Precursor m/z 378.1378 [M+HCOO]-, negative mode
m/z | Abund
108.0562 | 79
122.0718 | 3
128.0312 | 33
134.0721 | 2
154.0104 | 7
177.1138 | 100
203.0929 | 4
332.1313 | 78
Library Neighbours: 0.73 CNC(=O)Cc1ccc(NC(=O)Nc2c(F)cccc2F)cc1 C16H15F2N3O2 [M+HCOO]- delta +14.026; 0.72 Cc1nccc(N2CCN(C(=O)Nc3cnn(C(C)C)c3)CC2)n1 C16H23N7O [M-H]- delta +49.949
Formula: C16H17F2N5O
Fragments: 332.1313 C16H16F2N5O-; 177.1138 C9H13N4-; 108.0562 C5H6N3-
Smiles: Cc1ccc(N2CCN(C(=O)Nc3cc(F)cc(F)c3)CC2)nn1
Instrument: Orbitrap ID-X, MSn scans merged into one pseudo-MS2
Collision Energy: stepped or merged NCE 15/20/40/60
